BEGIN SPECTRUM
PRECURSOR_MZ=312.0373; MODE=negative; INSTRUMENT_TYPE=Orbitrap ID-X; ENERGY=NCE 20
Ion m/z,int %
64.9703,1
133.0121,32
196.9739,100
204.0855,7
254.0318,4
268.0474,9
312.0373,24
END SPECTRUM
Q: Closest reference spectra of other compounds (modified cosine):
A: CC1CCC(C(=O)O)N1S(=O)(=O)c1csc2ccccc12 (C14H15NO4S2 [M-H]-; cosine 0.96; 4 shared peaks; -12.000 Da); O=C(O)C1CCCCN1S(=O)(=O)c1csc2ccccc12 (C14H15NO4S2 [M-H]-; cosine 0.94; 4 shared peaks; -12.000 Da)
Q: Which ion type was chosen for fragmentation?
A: [M-H]-
Q: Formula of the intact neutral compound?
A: C13H15NO4S2
Q: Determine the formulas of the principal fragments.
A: 268.0474 C12H14NO2S2-; 196.9739 C8H5O2S2-; 133.0121 C8H5S-
Q: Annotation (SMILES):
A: CCCN(CC(=O)O)S(=O)(=O)c1csc2ccccc12
